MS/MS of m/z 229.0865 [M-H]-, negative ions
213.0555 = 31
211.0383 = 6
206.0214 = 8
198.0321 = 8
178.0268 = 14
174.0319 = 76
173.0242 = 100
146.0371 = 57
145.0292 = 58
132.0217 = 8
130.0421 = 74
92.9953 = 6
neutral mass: 230.0943
formula: C14H14O3
class: Coumarins and derivatives / Hydroxycoumarins
np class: Shikimates and Phenylpropanoids; Coumarins
smiles: CC(C)=CCc1cc2ccc(=O)oc2cc1O
name: Demethylsuberosin
instrument: Orbitrap ID-X
collision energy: 60% (normalized)
